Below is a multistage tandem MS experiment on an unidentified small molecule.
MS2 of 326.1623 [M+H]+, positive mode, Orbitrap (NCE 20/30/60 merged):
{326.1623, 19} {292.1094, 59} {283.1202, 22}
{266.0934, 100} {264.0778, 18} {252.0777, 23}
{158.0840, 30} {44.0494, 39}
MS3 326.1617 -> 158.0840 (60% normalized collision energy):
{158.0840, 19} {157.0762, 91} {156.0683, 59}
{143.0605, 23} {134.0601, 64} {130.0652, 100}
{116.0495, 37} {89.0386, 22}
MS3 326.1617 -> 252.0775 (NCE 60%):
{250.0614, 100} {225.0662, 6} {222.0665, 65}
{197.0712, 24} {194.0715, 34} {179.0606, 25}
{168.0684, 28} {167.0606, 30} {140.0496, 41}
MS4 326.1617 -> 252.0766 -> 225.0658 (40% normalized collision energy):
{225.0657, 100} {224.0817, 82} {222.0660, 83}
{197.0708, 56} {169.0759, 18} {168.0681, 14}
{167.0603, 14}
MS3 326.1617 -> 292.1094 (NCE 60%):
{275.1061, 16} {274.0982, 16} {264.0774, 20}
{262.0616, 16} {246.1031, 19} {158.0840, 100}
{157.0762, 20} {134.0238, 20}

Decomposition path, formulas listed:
C17H20N5O2+ -(C7H10N3O2)-> C10H10N2+
C17H20N5O2+ -(C3H10N2)-> C14H10N3O2+ -(CHN)-> C13H9N2O2+
C17H20N5O2+ -(H6N2)-> C17H14N3O2+
Question: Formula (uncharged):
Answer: C17H19N5O2
Question: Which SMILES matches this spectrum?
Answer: NCCNc1ccc(NCCN)c2c1C(=O)c1ccncc1C2=O
Question: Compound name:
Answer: Pixantrone
